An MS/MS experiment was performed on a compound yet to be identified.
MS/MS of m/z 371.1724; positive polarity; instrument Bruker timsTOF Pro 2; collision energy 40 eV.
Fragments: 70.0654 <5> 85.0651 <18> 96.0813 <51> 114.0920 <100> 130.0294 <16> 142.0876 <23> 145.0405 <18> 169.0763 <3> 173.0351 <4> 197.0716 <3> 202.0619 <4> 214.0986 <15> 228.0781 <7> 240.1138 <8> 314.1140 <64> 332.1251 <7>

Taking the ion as [M+H]+, the neutral mass is 371.1724 - 1.0073 = 370.1651 Da.
Entry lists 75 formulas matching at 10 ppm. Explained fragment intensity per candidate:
C12H19F5N8 -0.4 ppm, 89%
C17H27N2O5P -1.7 ppm, 95%
C19H22N4O4 +2.8 ppm, 98%
C11H26N6O6S +4.5 ppm, 88%
C13H23N8O3P +5.5 ppm, 96%
Top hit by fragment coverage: C19H22N4O4 [+2.8 ppm, RDBE 11]
Fragment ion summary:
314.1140 C16H16N3O4+, loss of C3H7N
145.0405 C8H5N2O+, loss of C11H18N2O3
142.0876 C7H12NO2+, loss of C12H11N3O2
130.0294 C8H4NO+, loss of C11H19N3O3
114.0920 C6H12NO+, loss of C13H11N3O3
96.0813 C6H10N+, loss of C13H13N3O4
85.0651 C5H9O+, loss of C14H14N4O3
Substructure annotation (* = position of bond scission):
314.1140 *C(=O)c1cccc(-c2noc(CN3CCCCC(O)C3=O)n2)c1
145.0405 *c1cccc(-c2noc(*)n2)c1
142.0876 *CN1CCCCC(O)C1=O
130.0294 *CNC(=O)c1cccc(*)c1
Structure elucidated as C=CCNC(=O)c1cccc(-c2noc(CN3CCCCC(O)C3=O)n2)c1; its formula is C19H22N4O4.
